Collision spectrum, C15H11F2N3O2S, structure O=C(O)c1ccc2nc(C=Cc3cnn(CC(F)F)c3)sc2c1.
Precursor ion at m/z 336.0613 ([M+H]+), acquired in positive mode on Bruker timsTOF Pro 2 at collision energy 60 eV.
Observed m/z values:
{"Mz": [109.0108, 173.0293, 174.0375, 217.0195, 218.0274, 230.0276, 255.0224, 257.0382], "rel_int": [44, 100, 53, 73, 55, 47, 48, 62]}
CCS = 181.9
